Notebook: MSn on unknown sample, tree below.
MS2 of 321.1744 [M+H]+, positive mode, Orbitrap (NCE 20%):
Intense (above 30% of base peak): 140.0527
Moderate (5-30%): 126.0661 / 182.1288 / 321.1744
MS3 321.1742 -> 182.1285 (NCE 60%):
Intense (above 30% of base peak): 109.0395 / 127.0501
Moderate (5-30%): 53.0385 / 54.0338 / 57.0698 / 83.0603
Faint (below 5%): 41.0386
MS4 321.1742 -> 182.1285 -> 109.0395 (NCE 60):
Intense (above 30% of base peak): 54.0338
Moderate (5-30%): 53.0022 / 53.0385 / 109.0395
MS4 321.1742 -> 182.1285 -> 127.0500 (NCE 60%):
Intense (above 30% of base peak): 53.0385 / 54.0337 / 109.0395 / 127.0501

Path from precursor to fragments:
C16H25N4OS+ -(C7H9NS)-> C9H16N3O+ -(C4H11N)-> C5H5N2O+
Formula	C16H24N4OS
Name	1-tert-butyl-5-methyl-N-[2-(4-methyl-1,3-thiazol-2-yl)propan-2-yl]-1H-pyrazole-3-carboxamide
Smiles	Cc1csc(C(C)(C)NC(=O)c2cc(C)n(C(C)(C)C)n2)n1
